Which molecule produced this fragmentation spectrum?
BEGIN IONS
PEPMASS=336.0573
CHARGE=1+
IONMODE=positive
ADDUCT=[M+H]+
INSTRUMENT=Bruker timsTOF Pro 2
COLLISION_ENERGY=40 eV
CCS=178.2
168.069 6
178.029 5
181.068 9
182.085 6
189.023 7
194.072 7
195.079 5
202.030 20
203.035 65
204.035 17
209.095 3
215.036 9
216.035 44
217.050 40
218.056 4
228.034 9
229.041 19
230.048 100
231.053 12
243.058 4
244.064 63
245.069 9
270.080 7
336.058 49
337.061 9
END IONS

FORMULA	C15H14ClN3O2S
SMILES	CC1CN(c2c(C#N)cnc3ccc(Cl)cc23)CCS1(=O)=O
